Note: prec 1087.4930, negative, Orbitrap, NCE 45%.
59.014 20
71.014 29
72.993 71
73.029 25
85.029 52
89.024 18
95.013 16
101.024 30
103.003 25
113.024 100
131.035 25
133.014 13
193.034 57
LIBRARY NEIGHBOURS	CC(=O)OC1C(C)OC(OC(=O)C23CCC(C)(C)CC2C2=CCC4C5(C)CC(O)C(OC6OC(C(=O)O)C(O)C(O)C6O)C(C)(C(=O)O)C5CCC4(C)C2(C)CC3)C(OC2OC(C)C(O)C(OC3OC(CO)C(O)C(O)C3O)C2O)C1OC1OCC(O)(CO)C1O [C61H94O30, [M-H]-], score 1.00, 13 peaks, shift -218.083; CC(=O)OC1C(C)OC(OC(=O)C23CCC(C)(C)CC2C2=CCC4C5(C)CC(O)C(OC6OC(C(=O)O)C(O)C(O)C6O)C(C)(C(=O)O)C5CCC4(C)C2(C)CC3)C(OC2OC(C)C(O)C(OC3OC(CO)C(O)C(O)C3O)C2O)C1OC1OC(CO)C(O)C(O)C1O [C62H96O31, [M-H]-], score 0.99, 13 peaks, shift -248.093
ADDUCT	[M-H]-
NEUTRAL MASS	1088.5040
FORMULA	C52H80O24
FRAGMENTS	193.034 C6H9O7-, 113.024 C5H5O3-, 103.003 C3H3O4-, 101.024 C4H5O3-, 85.029 C4H5O2-, 73.029 C3H5O2-, 72.993 C2HO3-, 71.014 C3H3O2-
CLASS	Terpene glycosides
NAME	3-GluA-28-Xyl(1-4)Rha(1-2)Ara Medicagenic acid (NMR)
SMILES	CC1OC(OC2C(OC(=O)C34CCC(C)(C)CC3C3=CCC5C6(C)CC(O)C(OC7OC(C(=O)O)C(O)C(O)C7O)C(C)(C(=O)O)C6CCC5(C)C3(C)CC4)OCC(O)C2O)C(O)C(O)C1OC1OCC(O)C(O)C1O
MAIN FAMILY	Fabaceae
